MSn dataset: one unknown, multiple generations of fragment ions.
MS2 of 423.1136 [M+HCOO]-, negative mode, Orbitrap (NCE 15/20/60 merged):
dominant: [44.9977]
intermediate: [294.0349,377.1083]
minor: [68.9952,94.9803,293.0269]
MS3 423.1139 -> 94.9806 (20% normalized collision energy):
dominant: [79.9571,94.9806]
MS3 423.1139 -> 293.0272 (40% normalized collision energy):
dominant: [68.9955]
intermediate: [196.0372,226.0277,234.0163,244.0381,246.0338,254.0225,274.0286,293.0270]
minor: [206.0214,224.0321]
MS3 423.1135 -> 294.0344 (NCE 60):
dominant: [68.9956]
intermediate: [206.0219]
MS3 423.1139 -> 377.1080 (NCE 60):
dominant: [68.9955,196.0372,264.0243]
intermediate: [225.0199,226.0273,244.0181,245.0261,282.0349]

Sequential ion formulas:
C18H17F6N2O3- -(CH2O2)-> C17H15F6N2O-
- Which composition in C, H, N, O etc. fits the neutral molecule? C17H16F6N2O
- Which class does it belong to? Quinolines and derivatives / 4-quinolinemethanols
- Give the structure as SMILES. OC(c1cc(C(F)(F)F)nc2c(C(F)(F)F)cccc12)C1CCCCN1
- Give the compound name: mefloquine
